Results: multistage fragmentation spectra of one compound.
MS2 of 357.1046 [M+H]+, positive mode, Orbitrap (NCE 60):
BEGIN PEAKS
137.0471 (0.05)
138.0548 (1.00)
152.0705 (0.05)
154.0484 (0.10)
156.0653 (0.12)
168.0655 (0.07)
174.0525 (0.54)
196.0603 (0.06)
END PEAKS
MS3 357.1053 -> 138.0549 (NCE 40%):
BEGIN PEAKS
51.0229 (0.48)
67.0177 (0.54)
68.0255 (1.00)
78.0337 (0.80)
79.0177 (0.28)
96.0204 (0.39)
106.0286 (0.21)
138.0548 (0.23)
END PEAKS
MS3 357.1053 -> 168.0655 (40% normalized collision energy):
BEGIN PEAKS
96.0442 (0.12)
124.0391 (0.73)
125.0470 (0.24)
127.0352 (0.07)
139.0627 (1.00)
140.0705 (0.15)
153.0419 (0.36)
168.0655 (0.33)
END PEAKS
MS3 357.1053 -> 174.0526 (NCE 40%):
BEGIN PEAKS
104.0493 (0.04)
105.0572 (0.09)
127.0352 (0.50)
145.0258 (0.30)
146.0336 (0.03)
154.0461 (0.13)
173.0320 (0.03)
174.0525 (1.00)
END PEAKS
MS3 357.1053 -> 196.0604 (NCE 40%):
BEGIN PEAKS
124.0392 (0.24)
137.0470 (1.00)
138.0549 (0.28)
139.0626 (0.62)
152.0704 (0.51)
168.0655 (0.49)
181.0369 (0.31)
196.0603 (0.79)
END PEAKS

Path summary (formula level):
C16H16F3N2O4+ -(C9H8F3NO2)-> C7H8NO2+
C16H16F3N2O4+ -(C8H6F3NO)-> C8H10NO3+
C16H16F3N2O4+ -(C8H9NO4)-> C8H7F3N+
C16H16F3N2O4+ -(C7H6F3N)-> C9H10NO4+
{"formula": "C16H15F3N2O4", "smiles": "COc1cn(CC(=O)Nc2cccc(C(F)(F)F)c2)c(CO)cc1=O"}
